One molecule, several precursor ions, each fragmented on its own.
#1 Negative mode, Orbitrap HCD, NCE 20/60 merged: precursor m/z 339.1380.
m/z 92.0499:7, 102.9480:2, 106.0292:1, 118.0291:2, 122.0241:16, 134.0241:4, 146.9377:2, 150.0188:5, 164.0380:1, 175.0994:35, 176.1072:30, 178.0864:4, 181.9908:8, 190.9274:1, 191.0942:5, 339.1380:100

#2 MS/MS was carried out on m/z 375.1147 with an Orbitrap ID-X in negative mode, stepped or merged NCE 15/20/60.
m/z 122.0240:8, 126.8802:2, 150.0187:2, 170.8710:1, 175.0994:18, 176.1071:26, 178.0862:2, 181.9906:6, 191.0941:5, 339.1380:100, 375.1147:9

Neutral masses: 340.1453 from 339.1380 as [M-H]-; 340.1453 from 375.1147 as [M+Cl]-.
Which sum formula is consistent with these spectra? C16H24N2O4S
Main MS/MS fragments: from the [M-H]- precursor, 181.9908 C7H4NO3S-; 176.1072 C11H14NO-; 175.0994 C11H13NO-; 92.0499 C6H6N-
In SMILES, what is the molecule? CC(C)(C)C(=O)Nc1ccc(S(=O)(=O)NCC2CCCO2)cc1
